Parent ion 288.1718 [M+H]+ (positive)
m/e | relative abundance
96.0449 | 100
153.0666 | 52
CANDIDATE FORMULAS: C11H24F3N3S (+0.8 ppm), C7H23FN7O2P (+3.6 ppm), C16H21N3O2 (+4.0 ppm), C11H22ClN7 (+7.0 ppm); 16 CHNOPSFCl formulas within 10 ppm
FORMULA: C16H21N3O2
RDBE: 8
SMILES: c1(=O)c(CN(C)c2cc(C)ccc2C)cn(C)c(=O)n1C
INSTRUMENT: Bruker timsTOF Pro 2
COLLISION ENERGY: 40 eV
